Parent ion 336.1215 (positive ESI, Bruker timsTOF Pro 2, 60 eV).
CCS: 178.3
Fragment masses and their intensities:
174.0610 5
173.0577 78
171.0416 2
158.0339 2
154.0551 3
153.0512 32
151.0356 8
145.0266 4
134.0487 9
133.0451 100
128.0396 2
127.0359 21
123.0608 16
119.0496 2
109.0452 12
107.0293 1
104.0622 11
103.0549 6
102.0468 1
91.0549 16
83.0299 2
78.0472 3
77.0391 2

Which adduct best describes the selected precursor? [M+H]+
MolecularFormula: C18H16F3NO2
Proposed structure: c12ccccc1OCC2C(=O)NCc1ccc(C(F)(F)F)cc1C
Record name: N-{[2-methyl-4-(trifluoromethyl)phenyl]methyl}-2,3-dihydro-1-benzofuran-3-carboxamide
